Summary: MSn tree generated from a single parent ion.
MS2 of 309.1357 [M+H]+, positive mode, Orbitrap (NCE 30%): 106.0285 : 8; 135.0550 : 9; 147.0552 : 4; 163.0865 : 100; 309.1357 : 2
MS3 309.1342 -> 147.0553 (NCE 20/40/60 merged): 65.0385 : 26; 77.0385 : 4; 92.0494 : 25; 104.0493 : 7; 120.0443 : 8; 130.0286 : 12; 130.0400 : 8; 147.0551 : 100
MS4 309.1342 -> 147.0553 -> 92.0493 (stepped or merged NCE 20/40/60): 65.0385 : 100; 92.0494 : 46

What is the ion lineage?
C17H17N4O2+ -(C9H10N2O)-> C8H7N2O+ -(C2HNO)-> C6H6N+
{"formula": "C17H16N4O2", "smiles": "O=C(NCCCn1cnc2ccccc2c1=O)c1ccncc1"}
